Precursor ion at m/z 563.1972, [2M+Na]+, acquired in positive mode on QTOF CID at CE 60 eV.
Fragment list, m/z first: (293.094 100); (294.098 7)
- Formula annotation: C12H18N2O3S
